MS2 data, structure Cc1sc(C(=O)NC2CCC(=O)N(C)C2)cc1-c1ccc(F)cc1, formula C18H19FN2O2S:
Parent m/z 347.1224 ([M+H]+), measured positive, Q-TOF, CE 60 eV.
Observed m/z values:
# short, up to 5%
190.0248 / 189.0170 / 176.0101 / 145.0452 / 134.0530
# medium, 5 to 30%
191.0329 / 171.0278 / 146.0537 / 133.0456 / 127.0555
# tall, over 30%
219.0282 / 147.0612
